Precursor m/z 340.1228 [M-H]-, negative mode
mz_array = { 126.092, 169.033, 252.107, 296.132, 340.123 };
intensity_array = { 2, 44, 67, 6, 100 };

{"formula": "C16H23NO5S", "precursor_ion": "C16H22NO5S-", "fragments": "296.132 C15H22NO3S-, 252.107 C13H18NO2S-, 169.033 C8H9O2S-", "rdbe": "6", "smiles": "Cc1cc(S(=O)(=O)N2CCCC(C(C)O)C2)cc(C(=O)O)c1C", "instrument": "Bruker timsTOF Pro 2", "collision_energy": "20 eV", "ccs": "174.3"}
